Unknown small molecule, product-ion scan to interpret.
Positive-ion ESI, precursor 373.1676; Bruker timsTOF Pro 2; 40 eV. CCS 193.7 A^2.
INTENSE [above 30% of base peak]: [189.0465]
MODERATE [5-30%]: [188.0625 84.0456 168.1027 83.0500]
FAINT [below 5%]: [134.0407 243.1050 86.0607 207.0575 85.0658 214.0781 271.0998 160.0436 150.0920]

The [M+H]+ assignment implies a neutral mass of 373.1676 - 1.0073 = 372.1603 Da.
83 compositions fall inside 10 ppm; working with C19H21FN4O3 (+1.5 ppm; RDBE 11).
Can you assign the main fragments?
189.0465 C10H6FN2O+, loss of C9H16N2O2
188.0625 C10H7FN3+, loss of C9H15NO3
84.0456 C4H6NO+, loss of C15H16FN3O2
83.0500 C5H7O+, loss of C14H15FN4O2
Substructure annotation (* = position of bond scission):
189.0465 *C(=O)c1ccn(-c2ccccc2F)n1
84.0456 *C1CCN(*)C1=O
83.0500 *C1CCOCC1
This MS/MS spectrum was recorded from O=C(NC1CCN(C2CCOCC2)C1=O)c1ccn(-c2ccccc2F)n1, which has the formula C19H21FN4O3.
